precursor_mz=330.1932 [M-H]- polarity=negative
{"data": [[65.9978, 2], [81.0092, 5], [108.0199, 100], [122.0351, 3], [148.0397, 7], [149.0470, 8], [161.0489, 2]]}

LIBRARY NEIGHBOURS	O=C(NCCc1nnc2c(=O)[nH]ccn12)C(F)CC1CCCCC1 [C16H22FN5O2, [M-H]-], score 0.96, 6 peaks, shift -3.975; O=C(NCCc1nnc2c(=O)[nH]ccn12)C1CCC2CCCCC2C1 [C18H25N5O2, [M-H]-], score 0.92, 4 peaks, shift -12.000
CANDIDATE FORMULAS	C17H25N5O2 (-1.1 ppm), C12H25F4N5O (+2.9 ppm), C15H24F3N5 (+6.3 ppm), C17H30FNO2S (+7.1 ppm), C11H27F2N5O4 (-8.0 ppm); 15 CHNOPSFCl formulas within 10 ppm
FORMULA	C17H25N5O2
SMILES	c12nnc(CCNC(=O)C3CCC(C(C)C)CC3)n1cc[nH]c2=O
INSTRUMENT	Bruker timsTOF Pro 2
COLLISION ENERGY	60 eV
CCS	195.0
